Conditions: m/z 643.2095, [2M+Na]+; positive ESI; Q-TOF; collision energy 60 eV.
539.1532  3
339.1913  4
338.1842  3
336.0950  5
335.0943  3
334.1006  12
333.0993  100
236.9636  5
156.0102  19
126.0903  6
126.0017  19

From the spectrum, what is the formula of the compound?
C13H18N4O3S
What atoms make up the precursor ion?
C26H36N8NaO6S2+
Determine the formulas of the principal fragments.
333.0993 C13H18N4NaO3S+, 156.0102 C6H6NO2S+
Molecular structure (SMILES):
CCc1nc(C(C)(C)NC(=O)c2scnc2COC)no1
